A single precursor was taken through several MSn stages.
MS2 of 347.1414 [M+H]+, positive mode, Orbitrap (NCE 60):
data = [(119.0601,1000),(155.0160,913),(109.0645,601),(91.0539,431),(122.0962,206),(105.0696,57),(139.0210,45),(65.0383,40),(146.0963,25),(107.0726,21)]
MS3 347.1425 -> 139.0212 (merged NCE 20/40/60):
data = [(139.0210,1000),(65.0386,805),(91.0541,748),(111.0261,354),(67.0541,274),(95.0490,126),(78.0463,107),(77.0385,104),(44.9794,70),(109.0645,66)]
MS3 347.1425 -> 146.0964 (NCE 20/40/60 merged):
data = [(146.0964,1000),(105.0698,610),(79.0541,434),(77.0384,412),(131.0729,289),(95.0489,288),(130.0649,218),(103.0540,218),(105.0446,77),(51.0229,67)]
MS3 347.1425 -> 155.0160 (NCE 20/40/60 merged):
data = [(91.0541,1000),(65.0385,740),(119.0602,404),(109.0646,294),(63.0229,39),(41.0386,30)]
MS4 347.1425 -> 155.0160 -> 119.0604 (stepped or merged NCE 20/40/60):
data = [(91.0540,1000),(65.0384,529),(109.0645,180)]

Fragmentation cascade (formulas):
C18H23N2O3S+ -(C11H16N2O2)-> C7H7OS+
C18H23N2O3S+ -(C8H11NO3S)-> C10H12N+
C18H23N2O3S+ -(C11H16N2O)-> C7H7O2S+
State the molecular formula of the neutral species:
C18H22N2O3S
What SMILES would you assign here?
C(CC(=O)Nc1c(C)cccc1C)NS(=O)(=O)c1ccc(C)cc1
